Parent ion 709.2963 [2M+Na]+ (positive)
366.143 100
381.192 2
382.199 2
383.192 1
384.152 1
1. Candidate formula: C18H21N3O4
2. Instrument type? Bruker timsTOF Pro 2
3. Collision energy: 40 eV
4. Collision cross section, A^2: 269.2
